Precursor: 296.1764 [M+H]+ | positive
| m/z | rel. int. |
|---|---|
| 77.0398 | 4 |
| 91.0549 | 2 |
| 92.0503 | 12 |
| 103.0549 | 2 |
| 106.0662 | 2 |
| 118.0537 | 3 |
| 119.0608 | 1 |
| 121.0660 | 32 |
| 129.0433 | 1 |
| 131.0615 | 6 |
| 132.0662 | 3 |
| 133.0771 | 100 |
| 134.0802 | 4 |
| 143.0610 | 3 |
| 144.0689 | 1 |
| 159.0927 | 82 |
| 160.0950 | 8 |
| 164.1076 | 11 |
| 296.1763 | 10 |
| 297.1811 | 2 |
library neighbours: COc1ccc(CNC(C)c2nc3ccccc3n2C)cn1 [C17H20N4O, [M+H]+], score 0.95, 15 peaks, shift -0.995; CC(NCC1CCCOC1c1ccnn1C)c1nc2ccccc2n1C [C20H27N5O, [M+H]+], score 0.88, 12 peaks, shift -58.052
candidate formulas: C18H21N3O (+2.2 ppm), C16H26NO2P (-3.4 ppm), C12H23F2N3O3 (-5.5 ppm), C13H27FNO3P (-7.2 ppm); 15 CHNOPSFCl formulas within 10 ppm
formula: C18H21N3O
fragments: 164.1076 C10H14NO+, 159.0927 C10H11N2+, 133.0771 C8H9N2+, 131.0615 C8H7N2+, 121.0660 C8H9O+
smiles: CC(NCc1cccc(CO)c1)c1nc2ccccc2n1C
instrument: Bruker timsTOF Pro 2
collision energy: 20/40/60 eV combined
ccs: 161.3
